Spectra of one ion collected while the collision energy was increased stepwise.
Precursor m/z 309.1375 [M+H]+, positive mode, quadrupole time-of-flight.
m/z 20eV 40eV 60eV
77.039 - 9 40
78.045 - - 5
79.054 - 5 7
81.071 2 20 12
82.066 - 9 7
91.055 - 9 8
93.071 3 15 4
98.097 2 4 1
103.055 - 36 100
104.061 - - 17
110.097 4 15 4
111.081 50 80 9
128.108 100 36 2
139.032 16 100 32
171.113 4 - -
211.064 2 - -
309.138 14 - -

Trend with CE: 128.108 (C7H14NO+) dominant early, 103.055 (C8H7+) dominant late.
Top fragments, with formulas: 139.032 C8H8Cl+; 128.108 C7H14NO+; 111.081 C7H11O+; 110.097 C7H12N+; 103.055 C8H7+; 93.071 C7H9+; 81.071 C6H9+; 77.039 C6H5+
Deduce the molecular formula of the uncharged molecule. C16H21ClN2O2
Predicted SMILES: CC(NC(=O)NC1CC12CCOCC2)c1ccc(Cl)cc1
